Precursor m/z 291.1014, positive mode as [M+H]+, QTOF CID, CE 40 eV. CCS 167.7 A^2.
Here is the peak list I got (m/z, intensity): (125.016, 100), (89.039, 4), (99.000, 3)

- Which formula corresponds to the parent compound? C14H15ClN4O
- Which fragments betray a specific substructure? 125.016 = chlorobenzyl
- Predicted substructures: amide; benzene ring; aryl chloride
- Which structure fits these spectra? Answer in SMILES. c1cc(CN(C(=O)c2n[nH]nc2C)C2CC2)ccc1Cl
- Proposed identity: N-[(4-chlorophenyl)methyl]-N-cyclopropyl-5-methyl-2H-1,2,3-triazole-4-carboxamide
